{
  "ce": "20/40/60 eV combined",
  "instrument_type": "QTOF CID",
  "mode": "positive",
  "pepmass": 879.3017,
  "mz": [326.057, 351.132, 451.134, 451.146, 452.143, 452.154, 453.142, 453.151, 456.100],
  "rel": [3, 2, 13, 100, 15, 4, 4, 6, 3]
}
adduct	[2M+Na]+
formula	C18H28N4O4S2
rdbe	7
groups	amide; sulfonamide; urea; piperazine; thiophene
smiles	CC(=O)NCc1ccc(S(=O)(=O)N2CCN(C(=O)NC3CCCCC3)CC2)s1
